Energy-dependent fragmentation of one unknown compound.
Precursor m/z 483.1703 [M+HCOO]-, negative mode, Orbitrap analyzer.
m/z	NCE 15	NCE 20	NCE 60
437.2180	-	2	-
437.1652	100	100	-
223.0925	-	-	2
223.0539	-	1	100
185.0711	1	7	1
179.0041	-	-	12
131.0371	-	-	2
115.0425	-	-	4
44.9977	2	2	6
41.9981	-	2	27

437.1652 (C23H25N4O3S-) is most intense at low collision energy but is overtaken by 223.0539 (C10H11N2O2S-) at high collision energy.
Fragments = 437.1652 C23H25N4O3S-; 223.0539 C10H11N2O2S-; 41.9981 CNO-
Formula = C23H26N4O3S
Smiles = CCn1c(C(=O)NCCc2c[nH]c3ccccc23)cc2cc(S(=O)(=O)N(C)C)ccc21
Name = 5-(DIMETHYLSULFAMOYL)-1-ETHYL-N-[2-(1H-INDOL-3-YL)ETHYL]-1H-INDOLE-2-CARBOXAMIDE
